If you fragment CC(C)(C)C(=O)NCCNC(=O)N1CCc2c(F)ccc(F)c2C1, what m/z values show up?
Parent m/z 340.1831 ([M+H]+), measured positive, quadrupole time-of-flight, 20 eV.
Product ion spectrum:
above 30% of base peak	87.055 [C3H7N2O+] 170.078 [C9H10F2N+] 171.113 [C8H15N2O2+]
5-30%	340.183 [C17H24F2N3O2+]
below 5%	85.065 [C5H9O+] 239.098
CCS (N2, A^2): 186.6
